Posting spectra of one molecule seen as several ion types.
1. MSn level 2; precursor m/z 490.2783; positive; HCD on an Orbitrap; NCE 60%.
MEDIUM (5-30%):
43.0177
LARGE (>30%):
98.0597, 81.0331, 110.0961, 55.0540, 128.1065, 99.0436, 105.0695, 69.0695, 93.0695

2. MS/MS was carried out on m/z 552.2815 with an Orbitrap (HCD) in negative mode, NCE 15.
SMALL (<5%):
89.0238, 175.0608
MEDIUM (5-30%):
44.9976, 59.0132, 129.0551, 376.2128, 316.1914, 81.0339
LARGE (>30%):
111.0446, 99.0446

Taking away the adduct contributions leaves 507.2816 from 490.2783 as [M+H-H2O]+; 507.2833 from 552.2815 as [M+HCOO]-.
Suggest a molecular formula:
C27H41NO8
What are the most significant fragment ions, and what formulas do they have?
from the [M+HCOO]- precursor, 129.0551 C6H9O3-; 111.0446 C6H7O2-; 99.0446 C5H7O2-; 59.0132 C2H3O2-; 44.9976 CHO2-
Classification:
Lipids and lipid-like molecules > Fatty Acyls
Any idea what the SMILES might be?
CC(=O)OC(C)C=CC(=O)NC1CC(C)C(CC=C(C)C=CC2OC(C)(O)CC3(CO3)C2O)OC1C
